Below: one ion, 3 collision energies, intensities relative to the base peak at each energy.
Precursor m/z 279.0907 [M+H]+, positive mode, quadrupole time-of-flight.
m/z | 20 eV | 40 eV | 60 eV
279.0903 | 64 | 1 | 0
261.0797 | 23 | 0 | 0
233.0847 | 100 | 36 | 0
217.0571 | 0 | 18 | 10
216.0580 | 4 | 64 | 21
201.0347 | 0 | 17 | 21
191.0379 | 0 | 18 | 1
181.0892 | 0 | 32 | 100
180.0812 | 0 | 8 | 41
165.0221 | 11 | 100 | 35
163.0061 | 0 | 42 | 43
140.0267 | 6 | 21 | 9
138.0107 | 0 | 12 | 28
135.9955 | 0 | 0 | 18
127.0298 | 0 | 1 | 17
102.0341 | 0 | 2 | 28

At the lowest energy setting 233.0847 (C13H14ClN2+) is the base peak; at the highest, 181.0892 (C13H11N+) is.
Fragments	261.0797 C14H14ClN2O+; 233.0847 C13H14ClN2+; 216.0580 C13H11ClN+; 201.0347 C12H8ClN+; 191.0379 C10H8ClN2+; 181.0892 C13H11N+; 180.0812 C13H10N+; 165.0221 C8H6ClN2+
Formula	C14H15ClN2O2
Smiles	CC1(C(=O)O)CCN(c2c(Cl)cccc2C#N)CC1
